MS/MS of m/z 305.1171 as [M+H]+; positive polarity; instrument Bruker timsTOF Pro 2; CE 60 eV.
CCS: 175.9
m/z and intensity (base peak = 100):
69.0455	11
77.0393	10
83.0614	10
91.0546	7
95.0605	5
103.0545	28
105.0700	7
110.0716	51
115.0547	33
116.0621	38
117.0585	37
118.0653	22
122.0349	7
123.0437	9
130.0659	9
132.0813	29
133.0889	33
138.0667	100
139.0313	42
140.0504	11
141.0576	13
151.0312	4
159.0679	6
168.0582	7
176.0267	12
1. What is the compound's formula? C15H17ClN4O
2. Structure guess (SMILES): Cc1cc(NC(=O)N2CCc3ccc(Cl)cc3C2)nn1C
